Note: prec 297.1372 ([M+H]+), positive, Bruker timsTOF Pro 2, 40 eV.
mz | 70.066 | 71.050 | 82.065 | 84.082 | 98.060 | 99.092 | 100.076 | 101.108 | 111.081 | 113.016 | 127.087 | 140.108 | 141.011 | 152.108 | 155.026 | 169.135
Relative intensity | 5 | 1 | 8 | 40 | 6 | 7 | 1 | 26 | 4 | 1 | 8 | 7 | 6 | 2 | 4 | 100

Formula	C15H21ClN2O2
Precursor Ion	C15H22ClN2O2+
Fragments	169.135 C9H17N2O+, 101.108 C5H13N2+, 84.082 C5H10N+
Groups	amide; primary amine; benzene ring; pyrrolidine; aryl chloride
Smiles	NCC1CCN(C(=O)CCCOc2ccccc2Cl)C1
